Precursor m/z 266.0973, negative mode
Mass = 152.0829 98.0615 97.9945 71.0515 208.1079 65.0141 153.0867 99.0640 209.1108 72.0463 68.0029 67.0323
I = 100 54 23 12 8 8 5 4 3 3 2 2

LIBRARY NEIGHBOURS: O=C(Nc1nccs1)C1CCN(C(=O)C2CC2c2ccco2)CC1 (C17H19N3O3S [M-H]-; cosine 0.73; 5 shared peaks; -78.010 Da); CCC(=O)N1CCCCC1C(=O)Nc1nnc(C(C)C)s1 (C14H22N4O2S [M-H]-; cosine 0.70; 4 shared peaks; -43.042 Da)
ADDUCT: [M-H]-
FORMULA: C12H17N3O2S
PRECURSOR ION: C12H16N3O2S-
FRAGMENTS: 98.0615 C5H8NO-; 97.9945 C3H2N2S-; 71.0515 C4H7O-
RDBE: 6
GROUPS: amide, piperidine, thiazole
SMILES: CCC(=O)N1CCCC(C(=O)Nc2nccs2)C1
INSTRUMENT: Bruker timsTOF Pro 2
COLLISION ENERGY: 60 eV
CCS: 163.6
